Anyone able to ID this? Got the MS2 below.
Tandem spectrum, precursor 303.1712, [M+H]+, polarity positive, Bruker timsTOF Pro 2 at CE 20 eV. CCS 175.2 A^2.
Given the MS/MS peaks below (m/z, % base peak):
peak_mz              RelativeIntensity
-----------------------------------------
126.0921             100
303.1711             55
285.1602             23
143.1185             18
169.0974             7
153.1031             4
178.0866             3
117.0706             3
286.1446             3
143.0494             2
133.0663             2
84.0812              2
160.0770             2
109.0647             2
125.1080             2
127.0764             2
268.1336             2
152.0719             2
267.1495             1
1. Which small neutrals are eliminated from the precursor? H2O (water) to 285.1602
2. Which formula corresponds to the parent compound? C17H22N2O3
3. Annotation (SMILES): CC1(C)NC(=O)CCC1NC(=O)C1(O)Cc2ccccc2C1
